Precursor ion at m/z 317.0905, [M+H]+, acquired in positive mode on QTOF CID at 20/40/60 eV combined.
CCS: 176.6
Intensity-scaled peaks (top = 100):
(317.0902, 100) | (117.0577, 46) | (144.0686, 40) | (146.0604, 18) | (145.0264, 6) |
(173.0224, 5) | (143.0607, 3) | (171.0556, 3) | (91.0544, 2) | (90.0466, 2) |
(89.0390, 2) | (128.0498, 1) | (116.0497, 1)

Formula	C17H11F3N2O
Smiles	O=C(Nc1cccc2cnccc12)c1cccc(C(F)(F)F)c1
